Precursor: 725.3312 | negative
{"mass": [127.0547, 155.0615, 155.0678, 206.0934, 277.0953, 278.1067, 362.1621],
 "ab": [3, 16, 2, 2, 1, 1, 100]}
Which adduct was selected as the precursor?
[2M-H]-
Give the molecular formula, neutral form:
C20H21N5O2
Molecular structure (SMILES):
Cc1c(NC(=O)c2cnnc(-c3ccccc3)c2)cnn1C1CCOCC1
Name:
N-[5-methyl-1-(oxan-4-yl)-1H-pyrazol-4-yl]-6-phenylpyridazine-4-carboxamide
Instrument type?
Bruker timsTOF Pro 2
Which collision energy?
stepped 20/40/60 eV
Collision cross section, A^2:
276.2
